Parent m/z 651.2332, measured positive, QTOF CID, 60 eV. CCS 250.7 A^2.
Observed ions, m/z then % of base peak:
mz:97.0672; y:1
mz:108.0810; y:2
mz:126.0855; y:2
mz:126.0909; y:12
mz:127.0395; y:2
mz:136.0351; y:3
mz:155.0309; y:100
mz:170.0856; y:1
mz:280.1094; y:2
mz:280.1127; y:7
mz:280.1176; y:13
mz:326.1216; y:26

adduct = [2M+H]+
formula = C16H17F2NO4
fragments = 126.0909 C7H12NO+
smiles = O=C(c1ccc(C(F)F)cc1)N1CC2COCCC2(C(=O)O)C1
